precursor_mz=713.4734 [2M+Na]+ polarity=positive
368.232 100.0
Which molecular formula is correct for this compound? C20H31N3O2
Fragmentation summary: 368.232 C20H31N3NaO2+
MS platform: Bruker timsTOF Pro 2
Collision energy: 20 eV
CCS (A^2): 277.9
